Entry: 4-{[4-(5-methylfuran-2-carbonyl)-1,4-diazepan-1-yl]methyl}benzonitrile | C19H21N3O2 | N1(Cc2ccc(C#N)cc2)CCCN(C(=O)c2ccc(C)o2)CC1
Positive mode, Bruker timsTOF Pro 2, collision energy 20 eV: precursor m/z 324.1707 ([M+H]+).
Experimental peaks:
mz;RelativeIntensity;Ion
109.0288;15.6;C6H5O2+
127.0869;2.4;C6H11N2O+
138.0555;3.4;C7H8NO2+
154.0866;2.4;C8H12NO2+
166.0870;56.7;C9H12NO2+
171.0926;3.0;C11H11N2+
173.1081;6.8;C11H13N2+
214.0982;10.8;C12H12N3O+
214.1344;2.2;C13H16N3+
242.1292;7.8;C14H16N3O+
281.1291;16.3;C17H17N2O2+
324.1712;100.0;C19H22N3O2+
CCS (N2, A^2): 181.0
